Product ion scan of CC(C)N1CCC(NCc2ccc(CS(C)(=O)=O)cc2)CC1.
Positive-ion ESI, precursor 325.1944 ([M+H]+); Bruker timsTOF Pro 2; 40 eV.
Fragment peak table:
strong (>30%): 126.1283 [C8H16N+] 84.0807 [C5H10N+]
medium (5-30%): 104.0623 [C8H8+]
